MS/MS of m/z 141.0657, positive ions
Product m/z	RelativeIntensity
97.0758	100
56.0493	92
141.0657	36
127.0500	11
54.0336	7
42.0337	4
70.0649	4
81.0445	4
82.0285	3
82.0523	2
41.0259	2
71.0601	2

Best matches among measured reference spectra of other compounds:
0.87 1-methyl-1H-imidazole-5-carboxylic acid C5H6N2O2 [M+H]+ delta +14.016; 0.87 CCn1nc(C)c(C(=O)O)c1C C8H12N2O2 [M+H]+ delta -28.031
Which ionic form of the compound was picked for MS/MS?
[M+H]+
Based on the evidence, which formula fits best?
C6H8N2O2
Index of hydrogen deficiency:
4
Canonical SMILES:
OC(=O)c1cnc(C)n1C
Instrument:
Orbitrap ID-X
Energy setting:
45% (normalized)
